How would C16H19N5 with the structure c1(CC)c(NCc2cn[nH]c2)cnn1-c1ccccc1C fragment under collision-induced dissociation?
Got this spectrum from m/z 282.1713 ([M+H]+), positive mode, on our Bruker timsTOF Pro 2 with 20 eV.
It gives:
# +++ over 30%
185.1080 [C12H13N2+],202.1346 [C12H16N3+],282.1720 [C16H20N5+]
# ++ 5 to 30%
81.0455 [C4H5N2+],148.0877,175.0987 [C9H11N4+],201.1269 [C12H15N3+],265.1458 [C16H17N4+]
